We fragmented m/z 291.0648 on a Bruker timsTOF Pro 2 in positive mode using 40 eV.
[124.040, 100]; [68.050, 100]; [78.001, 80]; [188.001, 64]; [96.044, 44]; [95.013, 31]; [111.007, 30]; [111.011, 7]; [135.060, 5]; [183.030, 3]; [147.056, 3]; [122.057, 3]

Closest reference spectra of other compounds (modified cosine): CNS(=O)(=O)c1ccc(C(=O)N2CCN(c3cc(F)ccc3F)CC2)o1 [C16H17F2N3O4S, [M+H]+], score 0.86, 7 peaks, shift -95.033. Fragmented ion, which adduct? [M+H]+. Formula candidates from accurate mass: C10H14N2O6S (+0.9 ppm), C9H17Cl2FN2O3 (-8.6 ppm), C14H14N2OS2 (+9.5 ppm); 61 CHNOPSFCl formulas within 10 ppm. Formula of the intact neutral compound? C10H14N2O6S. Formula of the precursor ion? C10H15N2O6S+. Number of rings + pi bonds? 5. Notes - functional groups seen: carboxylic acid, amide, sulfonamide, furan. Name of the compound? 4-{[5-(methylsulfamoyl)furan-2-yl]formamido}butanoic acid. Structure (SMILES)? C(=O)(NCCCC(=O)O)c1ccc(S(=O)(=O)NC)o1.
